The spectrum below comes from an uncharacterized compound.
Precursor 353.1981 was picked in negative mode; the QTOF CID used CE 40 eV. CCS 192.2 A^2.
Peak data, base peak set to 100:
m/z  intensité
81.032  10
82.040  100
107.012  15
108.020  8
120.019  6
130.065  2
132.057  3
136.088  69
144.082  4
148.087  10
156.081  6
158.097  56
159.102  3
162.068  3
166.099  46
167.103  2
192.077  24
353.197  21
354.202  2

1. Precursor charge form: [M-H]-
2. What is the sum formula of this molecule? C20H26N4O2
3. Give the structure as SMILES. Cc1cc(C)c2c(c1)CCN(C(=O)Nc1ccnn1CC1CCOC1)C2
